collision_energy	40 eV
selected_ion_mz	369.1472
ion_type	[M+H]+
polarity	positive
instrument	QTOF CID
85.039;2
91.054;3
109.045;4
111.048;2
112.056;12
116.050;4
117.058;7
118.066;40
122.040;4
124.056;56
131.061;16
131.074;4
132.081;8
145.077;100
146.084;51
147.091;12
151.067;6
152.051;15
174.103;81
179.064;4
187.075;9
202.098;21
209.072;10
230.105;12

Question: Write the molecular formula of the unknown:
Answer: C18H17FN6O2
Question: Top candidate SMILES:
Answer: Cc1ccccc1-c1nnn(CC(=O)NCC(=O)Nc2ccc(F)cc2)n1
